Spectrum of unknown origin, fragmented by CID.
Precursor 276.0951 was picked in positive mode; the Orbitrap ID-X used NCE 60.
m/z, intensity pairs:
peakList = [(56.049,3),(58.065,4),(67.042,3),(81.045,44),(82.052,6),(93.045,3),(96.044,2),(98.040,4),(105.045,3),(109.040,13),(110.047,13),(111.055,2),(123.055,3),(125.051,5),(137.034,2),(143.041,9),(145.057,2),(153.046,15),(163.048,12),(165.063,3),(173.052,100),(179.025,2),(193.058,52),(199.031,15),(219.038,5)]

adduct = [M+H]+
formula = C11H12F3N3O2
smiles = C1(NC(=O)Nc2cccn(CC(F)(F)F)c2=O)CC1
